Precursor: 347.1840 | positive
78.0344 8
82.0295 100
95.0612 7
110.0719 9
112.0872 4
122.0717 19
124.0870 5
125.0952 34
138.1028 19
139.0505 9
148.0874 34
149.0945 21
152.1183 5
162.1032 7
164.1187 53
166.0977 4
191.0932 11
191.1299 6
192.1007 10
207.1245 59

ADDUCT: [M+H]+
FORMULA: C16H22N6O3
PRECURSOR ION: C16H23N6O3+
FRAGMENTS: 207.1245 C10H15N4O+, 164.1187 C9H14N3+, 148.0874 C8H10N3+, 138.1028 C7H12N3+, 82.0295 C4H4NO+
RDBE: 9
SMILES: CC(C)c1nnc2n1CC(NC(=O)Cn1ccc(=O)n(C)c1=O)CC2
INSTRUMENT: Bruker timsTOF Pro 2
COLLISION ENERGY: 60 eV
